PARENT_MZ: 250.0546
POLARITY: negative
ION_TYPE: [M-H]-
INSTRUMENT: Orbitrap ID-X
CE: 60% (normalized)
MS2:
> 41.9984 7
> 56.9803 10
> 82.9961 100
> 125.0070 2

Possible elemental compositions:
C10H7F2N5O (0.0 ppm), C12H13NO3S (+1.0 ppm), C10H15F2NS2 (+1.9 ppm); 9 CHNOPSFCl formulas within 5 ppm
Provide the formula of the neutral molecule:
C12H13NO3S
Detected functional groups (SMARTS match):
carboxylic acid; amide; pyrrolidine; thiophene
Candidate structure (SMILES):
c1cc(C(=O)N2C3CCC2C(C(=O)O)C3)cs1
